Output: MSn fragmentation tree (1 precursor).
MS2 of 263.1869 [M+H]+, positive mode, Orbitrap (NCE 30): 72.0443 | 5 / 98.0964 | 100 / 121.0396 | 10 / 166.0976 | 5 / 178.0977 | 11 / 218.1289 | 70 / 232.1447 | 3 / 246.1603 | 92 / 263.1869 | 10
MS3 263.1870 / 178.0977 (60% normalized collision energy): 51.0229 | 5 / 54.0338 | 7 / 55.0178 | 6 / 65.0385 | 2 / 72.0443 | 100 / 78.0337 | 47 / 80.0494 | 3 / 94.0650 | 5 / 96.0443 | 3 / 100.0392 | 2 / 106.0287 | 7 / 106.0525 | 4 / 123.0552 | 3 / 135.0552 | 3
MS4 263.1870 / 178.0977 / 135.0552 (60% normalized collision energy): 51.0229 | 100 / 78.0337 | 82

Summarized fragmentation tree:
C14H23N4O+, minus C5H11N gives C9H12N3O+, minus C2H5N gives C7H7N2O+
1. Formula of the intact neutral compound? C14H22N4O
2. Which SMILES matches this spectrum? CN(C)C(=O)c1ccc(N2CCC(CCN)C2)nc1
3. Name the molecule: 6-[3-(2-aminoethyl)pyrrolidin-1-yl]-N,N-dimethylpyridine-3-carboxamide
